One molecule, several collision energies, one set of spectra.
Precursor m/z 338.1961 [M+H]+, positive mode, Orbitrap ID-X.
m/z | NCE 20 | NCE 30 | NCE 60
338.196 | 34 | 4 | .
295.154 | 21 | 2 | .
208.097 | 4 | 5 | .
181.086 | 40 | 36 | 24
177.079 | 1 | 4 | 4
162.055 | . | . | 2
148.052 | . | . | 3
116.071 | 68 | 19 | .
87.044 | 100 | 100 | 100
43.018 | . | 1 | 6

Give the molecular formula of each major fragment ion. 295.154 C16H23O5+; 181.086 C10H13O3+; 116.071 C5H10NO2+; 87.044 C4H7O2+
Which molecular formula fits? C18H27NO5
Compound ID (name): 6,6-dimethyl-7-(3,4,5-trimethoxyphenyl)-1,4-dioxa-8-azaspiro[4.5]decane
SMILES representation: COc1cc(C2NCCC3(OCCO3)C2(C)C)cc(OC)c1OC
